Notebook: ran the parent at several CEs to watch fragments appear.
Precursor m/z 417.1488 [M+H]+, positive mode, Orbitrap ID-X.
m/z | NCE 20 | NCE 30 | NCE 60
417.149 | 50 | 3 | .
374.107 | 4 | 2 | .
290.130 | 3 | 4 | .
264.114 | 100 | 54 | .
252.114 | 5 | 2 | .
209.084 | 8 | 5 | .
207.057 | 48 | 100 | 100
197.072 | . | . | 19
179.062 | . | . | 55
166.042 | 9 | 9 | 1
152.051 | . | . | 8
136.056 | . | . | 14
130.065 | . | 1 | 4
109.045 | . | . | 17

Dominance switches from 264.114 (C13H15FN3O2+) to 207.057 (C10H8FN2O2+) across the collision energy range.
Main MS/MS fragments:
264.114 C13H15FN3O2+; 207.057 C10H8FN2O2+; 179.062 C9H8FN2O+; 136.056 C8H7FN+; 109.045 C7H6F+
Elemental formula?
C21H22ClFN4O2
Predicted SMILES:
O=C(c1cc(N2CCNC2=O)ccc1F)N1CCCN(c2ccccc2Cl)CC1
